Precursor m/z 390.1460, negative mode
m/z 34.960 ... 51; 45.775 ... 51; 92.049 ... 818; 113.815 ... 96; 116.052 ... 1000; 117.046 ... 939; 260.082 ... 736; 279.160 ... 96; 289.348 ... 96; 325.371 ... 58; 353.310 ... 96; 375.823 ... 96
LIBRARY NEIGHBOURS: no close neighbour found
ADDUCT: [M-H]-
CANDIDATE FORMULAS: C22H21N3O4 (+0.2 ppm), C16H26ClF4NO3 (-1.2 ppm), C18H27ClFNO5 (-7.4 ppm), C14H23ClF5N5 (-7.5 ppm); 108 CHNOPSFCl formulas within 10 ppm
FORMULA: C22H21N3O4
SMILES: COc1ccccc1-c1nn(-c2ccccc2)cc1C(=O)N1CCC(C(=O)O)C1
INSTRUMENT: Bruker timsTOF Pro 2
COLLISION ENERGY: 60 eV
CCS: 206.3
